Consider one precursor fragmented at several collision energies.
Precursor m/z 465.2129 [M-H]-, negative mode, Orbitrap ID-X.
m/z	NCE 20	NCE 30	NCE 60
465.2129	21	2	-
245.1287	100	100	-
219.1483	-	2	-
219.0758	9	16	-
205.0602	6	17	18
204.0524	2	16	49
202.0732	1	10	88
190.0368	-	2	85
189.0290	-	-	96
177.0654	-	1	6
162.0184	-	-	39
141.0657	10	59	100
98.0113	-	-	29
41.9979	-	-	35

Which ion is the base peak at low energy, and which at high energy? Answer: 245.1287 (C14H17N2O2-) and 141.0657 (C6H9N2O2-), respectively.
{"formula": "C25H30N4O5", "smiles": "COc1cc2ncn(CC(=O)NC(C(=O)NCCc3ccccc3)C(C)C)c(=O)c2cc1OC"}
